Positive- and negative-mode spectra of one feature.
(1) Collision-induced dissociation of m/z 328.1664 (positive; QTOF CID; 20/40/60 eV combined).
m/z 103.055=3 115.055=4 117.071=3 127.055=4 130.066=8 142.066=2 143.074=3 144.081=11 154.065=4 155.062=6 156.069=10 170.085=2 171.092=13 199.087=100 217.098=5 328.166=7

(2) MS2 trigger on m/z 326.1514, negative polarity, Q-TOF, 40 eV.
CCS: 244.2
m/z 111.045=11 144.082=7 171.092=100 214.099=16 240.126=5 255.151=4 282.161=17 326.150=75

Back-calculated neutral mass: 327.1591 from 328.1664 as [M+H]+, 327.1587 from 326.1514 as [M-H]-.
{"formula": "C18H21N3O3", "fragments": "from the [M+H]+ precursor, 199.087 C12H11N2O+, 171.092 C11H11N2+, 156.069 C10H8N2+, 144.081 C10H10N+, 130.066 C9H8N+", "smiles": "Cc1ccc(C(=O)NC2CCC(C(=O)O)C2)cc1-c1cnn(C)c1"}
